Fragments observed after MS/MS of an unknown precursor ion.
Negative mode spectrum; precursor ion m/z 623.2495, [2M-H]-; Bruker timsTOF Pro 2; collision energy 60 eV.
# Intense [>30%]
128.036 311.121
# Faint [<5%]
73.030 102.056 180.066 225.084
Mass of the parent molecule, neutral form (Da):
312.1285
What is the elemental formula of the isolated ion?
C30H35F4N4O6-
Which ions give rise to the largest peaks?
311.121 C15H17F2N2O3-; 180.066 C9H10NO3-; 128.036 C5H6NO3-; 102.056 C4H8NO2-
The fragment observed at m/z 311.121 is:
C15H17F2N2O3-
Anyone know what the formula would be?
C15H18F2N2O3
double_bond_equivalents:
7
Functional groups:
carboxylic acid; urea; benzene ring; aryl fluoride
Please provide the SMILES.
CC(CNC(=O)N1CCc2c(F)cc(F)cc2C1C)C(=O)O
